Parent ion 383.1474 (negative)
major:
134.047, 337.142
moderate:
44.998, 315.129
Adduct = [M+HCOO]-
Neutral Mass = 338.1491
Formula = C17H18N6O2
Fragments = 337.142 C17H17N6O2-, 134.047 C5H4N5-
Smiles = Nc1ncnc2c1ncn2CCC(=O)NC1COc2ccccc2C1
Instrument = Orbitrap ID-X
Collision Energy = NCE 20
